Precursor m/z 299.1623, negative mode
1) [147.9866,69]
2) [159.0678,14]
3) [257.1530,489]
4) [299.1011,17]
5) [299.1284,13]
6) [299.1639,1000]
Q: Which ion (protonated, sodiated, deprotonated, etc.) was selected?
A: [M-H]-
Q: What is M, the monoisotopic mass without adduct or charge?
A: 300.1699
Q: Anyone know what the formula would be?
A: C15H20N6O
Q: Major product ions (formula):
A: 257.1530 C13H17N6-
Q: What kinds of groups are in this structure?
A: amide, piperidine
Q: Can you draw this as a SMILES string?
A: CC(=O)N1CCC(Nc2ccc3nnc(C4CC4)n3n2)CC1
Q: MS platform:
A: Orbitrap ID-X
Q: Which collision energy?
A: NCE 20
